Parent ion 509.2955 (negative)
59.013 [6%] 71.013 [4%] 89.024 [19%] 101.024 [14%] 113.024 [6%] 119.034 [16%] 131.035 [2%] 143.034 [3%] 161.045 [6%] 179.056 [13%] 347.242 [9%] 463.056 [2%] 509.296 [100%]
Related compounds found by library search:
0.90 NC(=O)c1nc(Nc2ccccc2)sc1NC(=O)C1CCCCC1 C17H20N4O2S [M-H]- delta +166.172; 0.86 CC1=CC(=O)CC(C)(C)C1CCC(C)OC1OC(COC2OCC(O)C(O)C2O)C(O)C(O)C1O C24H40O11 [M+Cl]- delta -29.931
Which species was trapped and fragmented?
[M-H]-
Which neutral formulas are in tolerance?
C25H45ClF2N2O4 (-1.6 ppm), C24H46O11 (-2.4 ppm), C28H46O6S (+2.5 ppm), C20H41F2N8O3P (+4.0 ppm); 68 CHNOPSFCl formulas within 5 ppm
Formula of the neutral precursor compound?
C24H46O11
Likely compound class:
Fatty Acyls / Fatty acyl glycosides
Notes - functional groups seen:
alcohol; glycoside; long alkyl chain
Which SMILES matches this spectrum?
C1(OCCCCCCCCCCCC)OC(CO)C(OC2OC(CO)C(O)C(O)C2O)C(O)C1O
Which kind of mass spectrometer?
Orbitrap ID-X
Energy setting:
NCE 20%
